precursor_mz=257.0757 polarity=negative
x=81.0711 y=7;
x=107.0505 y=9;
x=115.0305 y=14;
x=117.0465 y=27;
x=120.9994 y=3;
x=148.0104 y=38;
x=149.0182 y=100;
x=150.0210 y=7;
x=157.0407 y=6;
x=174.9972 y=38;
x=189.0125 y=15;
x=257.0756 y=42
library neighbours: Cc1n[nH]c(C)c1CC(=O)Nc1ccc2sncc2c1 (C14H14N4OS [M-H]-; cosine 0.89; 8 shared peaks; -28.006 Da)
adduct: [M-H]-
formula: C14H14N2OS
fragments: 189.0125 C9H5N2OS-, 174.9972 C8H3N2OS-, 149.0182 C7H5N2S-, 148.0104 C7H4N2S-, 107.0505 C7H7O-, 81.0711 C6H9-
smiles: C#CCCCCC(=O)Nc1ccc2sncc2c1
instrument: Bruker timsTOF Pro 2
collision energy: stepped 20/40/60 eV
ccs: 165.1
